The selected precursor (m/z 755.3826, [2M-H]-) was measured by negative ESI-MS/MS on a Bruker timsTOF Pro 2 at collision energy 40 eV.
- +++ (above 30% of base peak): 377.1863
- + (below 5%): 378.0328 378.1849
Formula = C23H26N2O3
